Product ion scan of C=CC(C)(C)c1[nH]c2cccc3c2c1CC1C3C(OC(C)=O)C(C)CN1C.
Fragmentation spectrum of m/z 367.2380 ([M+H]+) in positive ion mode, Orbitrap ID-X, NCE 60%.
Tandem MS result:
above 30% of base peak | 44.0495 [C2H6N+] 192.0812 [C14H10N+] 206.0970 [C15H12N+] 246.1284 [C18H16N+]
5-30% | 69.0698 [C5H9+] 167.0733 [C12H9N+] 180.0813 [C13H10N+] 194.0969 [C14H12N+] 207.1049 [C15H13N+] 208.1127 [C15H14N+] 220.1127 [C16H14N+] 221.1205 [C16H15N+] 223.1238 [C15H15N2+] 232.1129 [C17H14N+] 234.1284 [C17H16N+] 237.1394 [C16H17N2+] 238.1472 [C16H18N2+] 248.1440 [C18H18N+] 260.1440 [C19H18N+] 261.1517 [C19H19N+]
